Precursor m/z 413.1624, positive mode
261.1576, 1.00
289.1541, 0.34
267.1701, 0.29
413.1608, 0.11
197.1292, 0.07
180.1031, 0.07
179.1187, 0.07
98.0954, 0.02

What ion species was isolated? [M+Na]+
Formula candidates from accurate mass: C19H26N4O3S (+1.6 ppm), C10H25F2N8O4P (+7.0 ppm), C16H27F5N2OS (-8.3 ppm); 104 CHNOPSFCl formulas within 10 ppm
Neutral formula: C19H26N4O3S
Key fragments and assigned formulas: 261.1576 C13H22N2NaO2+; 197.1292 C10H17N2O2+; 180.1031 C10H14NO2+; 179.1187 C10H15N2O+
Functional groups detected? amide, piperidine, thiophene
Structural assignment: CCCC(=O)NCC1CCCN(C(=O)CCc2nc(-c3ccsc3)no2)C1
Instrument: Bruker timsTOF Pro 2
Collision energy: 40 eV
CCS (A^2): 192.0
